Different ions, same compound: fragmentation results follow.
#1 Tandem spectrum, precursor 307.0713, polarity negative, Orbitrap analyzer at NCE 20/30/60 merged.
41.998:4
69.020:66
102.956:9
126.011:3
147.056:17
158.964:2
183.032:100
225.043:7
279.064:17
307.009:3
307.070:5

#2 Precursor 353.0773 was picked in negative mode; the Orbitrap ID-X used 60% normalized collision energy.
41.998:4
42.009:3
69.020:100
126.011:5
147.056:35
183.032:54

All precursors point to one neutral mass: 308.0786 from 307.0713 as [M-H]-, 308.0791 from 353.0773 as [M+HCOO]-.
Q: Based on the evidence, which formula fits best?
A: C12H13ClN6O2
Q: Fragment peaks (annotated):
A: from the [M-H]- precursor, 225.043 C11H5N4O2-; 69.020 CHN4-; 41.998 CNO-
Q: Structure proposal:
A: CNC(=O)c1cc(NC(=O)CCn2cnnn2)ccc1Cl
